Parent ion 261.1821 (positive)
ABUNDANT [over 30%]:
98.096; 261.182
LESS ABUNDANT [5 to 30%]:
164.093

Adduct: [M+H]+
Formula: C13H20N6
Rdbe: 7
Smiles: CN(CC1CCNCC1)c1ncnc2c1cnn2C
Instrument: Orbitrap ID-X
Collision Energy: NCE 20
